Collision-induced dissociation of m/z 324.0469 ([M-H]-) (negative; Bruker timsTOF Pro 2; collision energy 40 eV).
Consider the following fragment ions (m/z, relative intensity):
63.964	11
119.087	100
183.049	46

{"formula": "C15H16ClNO3S", "groups": "phenol; aniline nitrogen; sulfonamide; benzene ring; aryl chloride", "name": "N-(5-chloro-2-hydroxyphenyl)-2,4,6-trimethylbenzene-1-sulfonamide", "smiles": "c1(Cl)ccc(O)c(NS(=O)(=O)c2c(C)cc(C)cc2C)c1"}
